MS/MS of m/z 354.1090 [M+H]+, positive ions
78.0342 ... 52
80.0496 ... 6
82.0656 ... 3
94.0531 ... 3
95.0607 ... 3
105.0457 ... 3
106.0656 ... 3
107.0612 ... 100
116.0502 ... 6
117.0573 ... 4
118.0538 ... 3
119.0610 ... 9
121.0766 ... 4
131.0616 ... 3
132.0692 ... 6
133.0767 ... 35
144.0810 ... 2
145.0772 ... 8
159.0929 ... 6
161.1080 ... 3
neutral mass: 353.1010
formula: C16H17F2N3O2S
fragments: 117.0573 C8H7N+; 80.0496 C5H6N+; 78.0342 C5H4N+
smiles: O=S(=O)(NC1CCN(c2ccccn2)CC1)c1c(F)cccc1F
instrument: Bruker timsTOF Pro 2
collision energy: 60 eV
ccs: 170.7
